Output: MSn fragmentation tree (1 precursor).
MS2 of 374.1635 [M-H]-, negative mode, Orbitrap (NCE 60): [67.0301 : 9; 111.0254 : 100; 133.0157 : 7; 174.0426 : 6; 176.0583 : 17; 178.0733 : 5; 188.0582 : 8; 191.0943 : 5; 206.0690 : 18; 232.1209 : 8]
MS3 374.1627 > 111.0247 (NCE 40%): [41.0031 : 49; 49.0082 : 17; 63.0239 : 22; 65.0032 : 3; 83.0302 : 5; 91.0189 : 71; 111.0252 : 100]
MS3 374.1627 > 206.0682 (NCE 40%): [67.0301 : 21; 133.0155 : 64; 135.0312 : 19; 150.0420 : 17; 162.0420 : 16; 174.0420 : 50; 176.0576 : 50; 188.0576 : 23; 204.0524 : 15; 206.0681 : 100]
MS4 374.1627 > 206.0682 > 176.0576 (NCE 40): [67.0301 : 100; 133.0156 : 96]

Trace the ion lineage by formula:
C18H21FN5O3- -(C12H17N5O2)-> C6H4FO-
C18H21FN5O3- -(C10H13FO)-> C8H8N5O2- -(CH2O)-> C7H6N5O-
- Neutral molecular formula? C18H22FN5O3
- Structure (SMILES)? CC(C)(C)n1ncc2c(=O)[nH]c(NCC(O)COc3ccc(F)cc3)nc21
